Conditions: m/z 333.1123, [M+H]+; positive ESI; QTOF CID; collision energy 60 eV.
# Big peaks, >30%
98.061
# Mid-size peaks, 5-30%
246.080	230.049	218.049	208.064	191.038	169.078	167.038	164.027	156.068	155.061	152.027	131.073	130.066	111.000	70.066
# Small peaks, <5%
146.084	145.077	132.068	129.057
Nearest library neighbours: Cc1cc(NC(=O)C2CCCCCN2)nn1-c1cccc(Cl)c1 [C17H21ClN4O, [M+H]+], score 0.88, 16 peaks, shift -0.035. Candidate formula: C16H17ClN4O2. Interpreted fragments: 246.080 C13H13ClN3+; 111.000 C6H4Cl+; 98.061 C5H8NO+. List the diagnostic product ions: 70.066 = pyrrolinium (proline/pyrrolidine immonium). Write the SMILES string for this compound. Cc1cc(NC(=O)C2CCC(=O)N2C)nn1-c1cccc(Cl)c1.
